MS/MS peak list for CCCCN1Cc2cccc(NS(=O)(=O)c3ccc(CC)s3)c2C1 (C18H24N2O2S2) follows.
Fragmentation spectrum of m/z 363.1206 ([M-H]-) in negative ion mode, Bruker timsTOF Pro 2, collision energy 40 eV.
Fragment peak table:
strong [>30%]: 111.027 [C6H7S-] 174.989 [C6H7O2S2-] 305.043 [C14H13N2O2S2-] 361.106 363.122 [C18H23N2O2S2-]. medium [5-30%]: 203.119 225.049 240.073 292.047 [C14H14NO2S2-] 317.043 319.059 [C15H15N2O2S2-]. weak [<5%]: 125.030 [C6H7NS-] 188.131 [C12H16N2-] 206.084 239.064 297.144.
Ion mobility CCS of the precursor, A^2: 193.0
